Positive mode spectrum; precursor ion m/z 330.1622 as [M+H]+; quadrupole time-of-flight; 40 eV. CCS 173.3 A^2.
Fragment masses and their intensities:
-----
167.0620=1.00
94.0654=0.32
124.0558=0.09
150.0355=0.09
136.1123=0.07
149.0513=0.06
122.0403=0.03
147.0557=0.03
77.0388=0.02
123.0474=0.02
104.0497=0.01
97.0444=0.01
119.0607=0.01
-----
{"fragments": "167.0620 C8H8FN2O+; 150.0355 C8H5FNO+; 136.1123 C9H14N+; 124.0558 C7H7FN+; 94.0654 C6H8N+", "formula": "C18H20FN3O2", "smiles": "N(CC(=O)N(c1ccccc1)C(C)C)c1ccc(F)c(C(N)=O)c1"}
